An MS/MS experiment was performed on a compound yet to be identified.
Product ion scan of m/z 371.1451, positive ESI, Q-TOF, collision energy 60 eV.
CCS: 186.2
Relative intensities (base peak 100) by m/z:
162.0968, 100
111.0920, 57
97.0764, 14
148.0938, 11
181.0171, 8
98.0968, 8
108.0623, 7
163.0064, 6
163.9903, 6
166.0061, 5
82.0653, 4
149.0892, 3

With [M+H]+ as the ion type, we get M = 371.1451 - 1.0073 = 370.1378.
Accurate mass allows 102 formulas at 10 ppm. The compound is C17H21ClF2N4O (+1.7 ppm, 8 rings plus double bonds).
Going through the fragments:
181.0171 C8H6ClN2O+, loss of C9H16F2N2
163.9903 C8H3ClNO+, loss of C9H19F2N3
162.0968 C7H12F2N2+, loss of C10H10ClN2O
148.0938 C7H12F2N+, loss of C10H10ClN3O
111.0920 C6H11N2+, loss of C11H11ClF2N2O
108.0623 C4H8F2N+, loss of C13H14ClN3O
98.0968 C6H12N+, loss of C11H10ClF2N3O
Structural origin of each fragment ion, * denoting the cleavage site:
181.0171 *c1nc2ccc(Cl)cc2c(=O)[nH]1
111.0920 *N1CCN(*)C(CC)C1
108.0623 *CCN(*)CC(F)F
Compound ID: 6-chloro-2-{[4-(2,2-difluoroethyl)-3-ethylpiperazin-1-yl]methyl}-3,4-dihydroquinazolin-4-one; molecular formula C17H21ClF2N4O; SMILES CCC1CN(Cc2nc3ccc(Cl)cc3c(=O)[nH]2)CCN1CC(F)F
